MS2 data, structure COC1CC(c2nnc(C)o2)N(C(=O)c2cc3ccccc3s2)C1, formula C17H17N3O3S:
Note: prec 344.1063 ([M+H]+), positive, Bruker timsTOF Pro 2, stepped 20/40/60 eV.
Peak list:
S > 30 %	161.0064 [C9H5OS+]
M 5–30 %	133.0114 [C8H5S+], 260.0747 [C14H14NO2S+], 89.0391, 344.1064 [C17H18N3O3S+]
CCS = 181.0
